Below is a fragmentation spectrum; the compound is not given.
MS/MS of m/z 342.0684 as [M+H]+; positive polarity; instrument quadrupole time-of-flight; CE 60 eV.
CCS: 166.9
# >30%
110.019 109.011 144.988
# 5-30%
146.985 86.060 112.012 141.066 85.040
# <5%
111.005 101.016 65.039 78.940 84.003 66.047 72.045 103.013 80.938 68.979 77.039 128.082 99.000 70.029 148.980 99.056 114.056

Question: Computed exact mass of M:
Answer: 341.0601
Question: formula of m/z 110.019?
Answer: C6H6S+
Question: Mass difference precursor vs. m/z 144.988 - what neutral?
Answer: C8H11N3O3
Question: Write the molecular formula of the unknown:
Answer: C14H16ClN3O3S
Question: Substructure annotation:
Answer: amide; morpholine; thiophene; aryl chloride
Question: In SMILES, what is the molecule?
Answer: o1c(C)nnc1C1CN(C(=O)C(C)c2ccc(Cl)s2)CCO1
